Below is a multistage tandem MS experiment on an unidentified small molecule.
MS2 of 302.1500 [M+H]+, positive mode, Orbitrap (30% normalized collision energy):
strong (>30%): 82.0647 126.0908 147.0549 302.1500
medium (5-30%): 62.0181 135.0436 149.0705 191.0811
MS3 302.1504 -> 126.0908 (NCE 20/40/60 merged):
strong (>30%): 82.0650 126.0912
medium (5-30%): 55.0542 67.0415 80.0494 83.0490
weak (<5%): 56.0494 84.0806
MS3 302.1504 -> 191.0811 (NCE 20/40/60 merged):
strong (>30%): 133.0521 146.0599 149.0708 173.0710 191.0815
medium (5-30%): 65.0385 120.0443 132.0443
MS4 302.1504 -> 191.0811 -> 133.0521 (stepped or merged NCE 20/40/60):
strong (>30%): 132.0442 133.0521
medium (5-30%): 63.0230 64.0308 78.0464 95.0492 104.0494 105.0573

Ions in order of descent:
C16H20N3O3+ -(C6H9NO)-> C10H11N2O2+ -(C2H4NO)-> C8H7NO+
Question: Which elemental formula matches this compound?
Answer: C16H19N3O3
Question: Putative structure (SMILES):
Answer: c1ccc2c(c1)OCC(c1noc(CC3CCNCC3)n1)O2
